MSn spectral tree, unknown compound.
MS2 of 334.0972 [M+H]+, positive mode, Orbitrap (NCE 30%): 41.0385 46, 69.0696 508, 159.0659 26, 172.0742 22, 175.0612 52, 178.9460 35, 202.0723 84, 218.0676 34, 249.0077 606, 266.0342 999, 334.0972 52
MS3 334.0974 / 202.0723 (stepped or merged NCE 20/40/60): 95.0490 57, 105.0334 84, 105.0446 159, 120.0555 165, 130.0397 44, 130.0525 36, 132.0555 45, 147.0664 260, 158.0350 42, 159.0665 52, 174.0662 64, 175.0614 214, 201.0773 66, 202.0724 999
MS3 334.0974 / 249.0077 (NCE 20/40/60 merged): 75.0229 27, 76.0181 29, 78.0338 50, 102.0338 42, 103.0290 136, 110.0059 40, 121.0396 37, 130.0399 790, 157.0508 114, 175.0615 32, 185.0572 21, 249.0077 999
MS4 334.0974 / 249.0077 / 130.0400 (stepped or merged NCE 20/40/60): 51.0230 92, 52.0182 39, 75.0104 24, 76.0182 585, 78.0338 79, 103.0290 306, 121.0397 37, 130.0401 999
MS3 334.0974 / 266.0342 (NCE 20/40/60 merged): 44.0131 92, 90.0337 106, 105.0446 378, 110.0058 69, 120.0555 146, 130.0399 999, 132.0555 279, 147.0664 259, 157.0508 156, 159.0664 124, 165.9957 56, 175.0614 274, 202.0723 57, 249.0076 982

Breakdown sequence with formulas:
C14H16N5O3S+, minus C5H8O2S gives C9H8N5O+
C14H16N5O3S+, minus C5H11N gives C9H5N4O3S+
C14H16N5O3S+, minus C5H8 gives C9H8N5O3S+
Empirical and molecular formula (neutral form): C14H15N5O3S. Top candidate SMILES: c1c(C(=O)NC2(C)CCC2)ccc2c1S(=O)(=O)Nc1ncnn1-2.
